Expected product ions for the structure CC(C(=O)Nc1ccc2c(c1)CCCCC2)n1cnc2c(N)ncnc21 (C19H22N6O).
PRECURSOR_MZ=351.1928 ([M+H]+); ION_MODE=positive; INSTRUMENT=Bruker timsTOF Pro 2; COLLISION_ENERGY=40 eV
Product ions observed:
mz;RA %;Ion
119.036;3;C5H3N4+
132.081;6;C9H10N+
136.062;100;C5H6N5+
142.066;2;C10H8N+
160.076;21;C10H10NO+
162.078;17;C7H8N5+
172.113;2;C12H14N+
188.144;18;C13H18N+
351.193;10;C19H23N6O+
